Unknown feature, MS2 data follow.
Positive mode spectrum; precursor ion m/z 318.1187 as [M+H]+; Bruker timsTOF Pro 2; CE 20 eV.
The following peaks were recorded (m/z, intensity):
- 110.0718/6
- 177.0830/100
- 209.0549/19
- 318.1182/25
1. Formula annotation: C15H16FN5S
2. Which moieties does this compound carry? thioether, benzene ring, imidazole, aryl fluoride
3. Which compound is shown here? 2-{[(4-cyclopropyl-4H-1,2,4-triazol-3-yl)sulfanyl]methyl}-1-ethyl-5-fluoro-1H-1,3-benzodiazole
4. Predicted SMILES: CCn1c(CSc2nncn2C2CC2)nc2cc(F)ccc21
